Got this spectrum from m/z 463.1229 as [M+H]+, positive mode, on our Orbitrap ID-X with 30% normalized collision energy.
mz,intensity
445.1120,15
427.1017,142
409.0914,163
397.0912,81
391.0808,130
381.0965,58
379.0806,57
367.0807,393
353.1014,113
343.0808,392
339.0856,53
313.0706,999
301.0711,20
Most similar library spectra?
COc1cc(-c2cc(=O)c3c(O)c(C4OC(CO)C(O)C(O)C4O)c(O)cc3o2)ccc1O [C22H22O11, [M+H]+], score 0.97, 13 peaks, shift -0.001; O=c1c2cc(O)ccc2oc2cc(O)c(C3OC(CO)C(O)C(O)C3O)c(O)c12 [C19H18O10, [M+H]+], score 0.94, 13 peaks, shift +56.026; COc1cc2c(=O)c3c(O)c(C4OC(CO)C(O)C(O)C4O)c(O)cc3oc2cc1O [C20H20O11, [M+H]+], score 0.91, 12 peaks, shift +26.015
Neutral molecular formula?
C22H22O11
List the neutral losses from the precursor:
H4O2 (two waters) to 427.1017
Any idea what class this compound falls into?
Flavonoids
What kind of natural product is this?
Shikimates and Phenylpropanoids; Flavonoids
Detected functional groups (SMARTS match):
phenol; alcohol; methoxy; benzene ring
Candidate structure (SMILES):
COc1cc2oc(-c3ccc(O)c(O)c3)cc(=O)c2c(O)c1C1OC(CO)C(O)C(O)C1O
What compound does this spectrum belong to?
Swertiajaponin
Taxonomic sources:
Swertia japonica, Swertia leducii and 5 more
